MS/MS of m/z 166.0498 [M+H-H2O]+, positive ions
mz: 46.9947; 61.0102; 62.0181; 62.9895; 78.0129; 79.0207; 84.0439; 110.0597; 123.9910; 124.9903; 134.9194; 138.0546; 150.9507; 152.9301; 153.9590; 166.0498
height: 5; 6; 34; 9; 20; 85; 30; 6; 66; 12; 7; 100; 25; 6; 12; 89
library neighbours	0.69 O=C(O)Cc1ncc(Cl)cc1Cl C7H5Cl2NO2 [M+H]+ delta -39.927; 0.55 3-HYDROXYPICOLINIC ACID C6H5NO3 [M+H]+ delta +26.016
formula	C8H9NO4
fragments	138.0546 C7H8NO2+, 110.0597 C6H8NO+, 84.0439 C4H6NO+
neutral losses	CO (carbon monoxide) to 138.0546
smiles	c1c(O)cc(=O)n(CC(=O)O)c1C
instrument	Orbitrap ID-X
collision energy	NCE 20%
